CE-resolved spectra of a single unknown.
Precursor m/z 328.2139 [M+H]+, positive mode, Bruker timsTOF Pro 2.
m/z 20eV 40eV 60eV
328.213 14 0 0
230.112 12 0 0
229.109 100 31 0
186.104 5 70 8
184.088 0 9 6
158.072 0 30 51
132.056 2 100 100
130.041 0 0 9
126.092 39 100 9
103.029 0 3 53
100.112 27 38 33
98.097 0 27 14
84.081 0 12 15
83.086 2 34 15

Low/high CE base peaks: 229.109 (C12H13N4O+) / 132.056 (C7H6N3+).
Main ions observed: 229.109 C12H13N4O+; 186.104 C11H12N3+; 158.072 C9H8N3+; 132.056 C7H6N3+; 126.092 C7H12NO+; 103.029 C6H3N2+; 100.112 C6H14N+; 98.097 C6H12N+. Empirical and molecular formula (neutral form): C18H25N5O. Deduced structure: CC1CCCN(C(=O)NC2CCN(c3ccc(C#N)cn3)CC2)C1.
